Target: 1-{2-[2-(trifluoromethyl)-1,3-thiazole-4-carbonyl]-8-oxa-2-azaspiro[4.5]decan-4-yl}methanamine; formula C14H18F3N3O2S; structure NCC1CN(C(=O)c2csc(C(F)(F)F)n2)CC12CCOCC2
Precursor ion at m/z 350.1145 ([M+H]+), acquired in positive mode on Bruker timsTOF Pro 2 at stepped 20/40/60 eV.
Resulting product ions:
BIG PEAKS (>30%): 179.974 [C5HF3NOS+], 350.115 [C14H19F3N3O2S+] | MID-SIZE PEAKS (5-30%): 79.054 [C6H7+], 91.054 [C7H7+], 209.000 [C6H4F3N2OS+], 333.089 [C14H16F3N2O2S+] | SMALL PEAKS (<5%): 77.039 [C6H5+], 81.070 [C6H9+], 93.070 [C7H9+], 97.065 [C6H9O+], 107.086 [C8H11+], 108.082, 110.097 [C7H12N+], 137.097, 151.978 [C4HF3NS+], 154.123 [C9H16NO+], 181.971
Ion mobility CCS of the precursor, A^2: 174.8
